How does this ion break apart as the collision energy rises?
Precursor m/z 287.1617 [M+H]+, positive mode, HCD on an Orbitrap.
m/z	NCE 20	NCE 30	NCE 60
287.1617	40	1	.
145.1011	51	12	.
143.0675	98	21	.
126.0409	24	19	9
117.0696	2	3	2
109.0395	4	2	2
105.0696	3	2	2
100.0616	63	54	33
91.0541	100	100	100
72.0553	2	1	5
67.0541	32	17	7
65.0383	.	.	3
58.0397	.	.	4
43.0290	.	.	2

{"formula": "C14H18N6O", "smiles": "Cn1nnc(NC(=O)NCC2CC(c3ccccc3)C2)n1"}
